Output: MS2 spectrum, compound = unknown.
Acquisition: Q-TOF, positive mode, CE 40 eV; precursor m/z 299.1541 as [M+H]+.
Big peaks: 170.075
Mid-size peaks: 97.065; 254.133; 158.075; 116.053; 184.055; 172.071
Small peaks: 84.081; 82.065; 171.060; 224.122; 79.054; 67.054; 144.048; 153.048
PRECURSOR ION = C13H23N4O2S+
FRAGMENTS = 254.133 C12H20N3OS+; 170.075 C7H12N3S+; 97.065 C6H9O+
NEUTRAL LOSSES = CH3NO (formamide (or NH3 + CO)) to 254.133
FORMULA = C13H22N4O2S
GROUPS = amide, aniline nitrogen
SMILES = CC(C)(C)c1nsc(NCC2(C(N)=O)CCOCC2)n1
NAME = 4-{[(3-tert-butyl-1,2,4-thiadiazol-5-yl)amino]methyl}oxane-4-carboxamide
